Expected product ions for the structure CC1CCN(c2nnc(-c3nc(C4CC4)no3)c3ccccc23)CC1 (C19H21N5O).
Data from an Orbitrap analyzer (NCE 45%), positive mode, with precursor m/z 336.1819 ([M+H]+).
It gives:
over 30%: 98.0962 226.1235 56.0493 | 5 to 30%: 336.1830 254.1296 69.0697 42.0338
